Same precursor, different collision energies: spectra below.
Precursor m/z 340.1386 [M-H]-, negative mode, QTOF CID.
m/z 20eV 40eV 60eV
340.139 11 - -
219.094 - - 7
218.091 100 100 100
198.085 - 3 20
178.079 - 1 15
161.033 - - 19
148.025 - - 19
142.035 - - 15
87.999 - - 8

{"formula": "C15H18F3N5O", "smiles": "Cn1nccc1CC(=O)N1CCCC(c2ncc(C(F)(F)F)[nH]2)C1"}
